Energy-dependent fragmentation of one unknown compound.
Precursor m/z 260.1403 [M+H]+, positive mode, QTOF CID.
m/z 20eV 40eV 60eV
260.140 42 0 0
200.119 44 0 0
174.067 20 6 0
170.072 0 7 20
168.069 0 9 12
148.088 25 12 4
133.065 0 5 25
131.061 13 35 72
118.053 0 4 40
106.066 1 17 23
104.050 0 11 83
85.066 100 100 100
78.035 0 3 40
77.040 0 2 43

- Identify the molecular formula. C14H17N3O2
- Molecular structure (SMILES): CCc1cccnc1-c1noc(C(OC)C2CC2)n1
